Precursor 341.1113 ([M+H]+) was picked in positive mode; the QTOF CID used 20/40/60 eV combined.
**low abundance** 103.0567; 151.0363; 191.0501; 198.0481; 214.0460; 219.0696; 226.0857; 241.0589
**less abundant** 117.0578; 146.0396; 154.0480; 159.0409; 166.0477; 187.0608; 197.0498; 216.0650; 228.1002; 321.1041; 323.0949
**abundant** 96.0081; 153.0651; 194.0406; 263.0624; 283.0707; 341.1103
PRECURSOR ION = C16H16F3N2O3+
FORMULA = C16H15F3N2O3
GROUPS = amide; benzene ring; morpholine; trifluoromethyl
SMILES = CC1COC(c2cccc(C(F)(F)F)c2)CN1C(=O)c1ccon1
